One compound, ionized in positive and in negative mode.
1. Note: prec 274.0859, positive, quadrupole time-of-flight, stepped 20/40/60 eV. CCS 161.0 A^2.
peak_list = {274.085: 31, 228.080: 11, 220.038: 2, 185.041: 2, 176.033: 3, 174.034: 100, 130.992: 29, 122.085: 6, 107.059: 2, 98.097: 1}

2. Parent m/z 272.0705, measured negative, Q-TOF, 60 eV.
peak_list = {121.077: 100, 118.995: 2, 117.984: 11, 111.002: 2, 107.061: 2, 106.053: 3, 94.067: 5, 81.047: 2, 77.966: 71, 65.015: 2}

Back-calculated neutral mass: 273.0786 from 274.0859 as [M+H]+; 273.0778 from 272.0705 as [M-H]-.
Question: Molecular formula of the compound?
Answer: C10H15N3O4S
Question: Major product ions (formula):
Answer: from the [M-H]- precursor, 121.077 C7H9N2-; 77.966 NO2S-
Question: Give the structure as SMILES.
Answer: n1cc(S(=O)(=O)NC(C)C(=O)O)cn1CC1CC1
